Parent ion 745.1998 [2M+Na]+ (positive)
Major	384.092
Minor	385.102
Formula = C18H14F3N3O2
Rdbe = 12
Instrument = Bruker timsTOF Pro 2
Collision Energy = 40 eV
Ccs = 254.3
